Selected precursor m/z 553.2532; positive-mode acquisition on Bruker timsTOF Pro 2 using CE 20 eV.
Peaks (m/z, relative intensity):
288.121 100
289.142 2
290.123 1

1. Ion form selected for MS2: [2M+Na]+
2. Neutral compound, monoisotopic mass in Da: 265.1314
3. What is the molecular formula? C14H19NO4
4. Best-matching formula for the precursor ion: C28H38N2NaO8+
5. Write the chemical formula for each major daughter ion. 288.121 C14H19NNaO4+
